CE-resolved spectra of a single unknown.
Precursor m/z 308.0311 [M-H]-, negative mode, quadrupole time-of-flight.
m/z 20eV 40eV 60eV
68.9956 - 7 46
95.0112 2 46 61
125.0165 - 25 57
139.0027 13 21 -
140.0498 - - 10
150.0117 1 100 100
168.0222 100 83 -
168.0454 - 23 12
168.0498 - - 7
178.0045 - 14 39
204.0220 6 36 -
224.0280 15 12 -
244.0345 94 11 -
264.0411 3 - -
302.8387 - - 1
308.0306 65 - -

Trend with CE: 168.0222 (C8H7ClNO-) dominant early, 150.0117 (C8H5ClN-) dominant late.
fragments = 244.0345 C11H9ClF2NO-, 224.0280 C11H8ClFNO-, 204.0220 C11H7ClNO-, 168.0222 C8H7ClNO-, 150.0117 C8H5ClN-, 139.0027 C4H2F3O2-, 125.0165 C7H6Cl-, 95.0112 C3H2F3-
formula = C12H11ClF3NO3
smiles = Cc1cc(Cl)ccc1C(=O)NC(CC(=O)O)C(F)(F)F
